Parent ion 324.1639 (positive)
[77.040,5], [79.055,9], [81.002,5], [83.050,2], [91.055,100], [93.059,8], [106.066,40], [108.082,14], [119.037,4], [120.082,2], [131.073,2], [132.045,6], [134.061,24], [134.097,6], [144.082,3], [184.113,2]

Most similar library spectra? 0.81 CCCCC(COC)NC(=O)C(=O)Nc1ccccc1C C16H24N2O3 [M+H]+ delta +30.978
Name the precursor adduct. [M+H]+
Formula: C17H25NO3S
Identify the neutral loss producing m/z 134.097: C8H14O3S
Any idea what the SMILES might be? Cc1ccccc1N(C(=O)CC1(CS(C)(=O)=O)CC1)C(C)C
MS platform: Bruker timsTOF Pro 2
CE: 60 eV
CCS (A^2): 174.3
